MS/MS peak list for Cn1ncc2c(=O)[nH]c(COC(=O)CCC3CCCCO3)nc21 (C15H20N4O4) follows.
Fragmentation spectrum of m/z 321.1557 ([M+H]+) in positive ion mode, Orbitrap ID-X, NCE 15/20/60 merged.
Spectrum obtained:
141.0907 999
81.0700 344
123.0802 320
95.0856 180
85.0286 156
97.0649 108
303.1454 99
67.0544 90
79.0544 57
57.0336 53
55.0180 50
321.1556 47
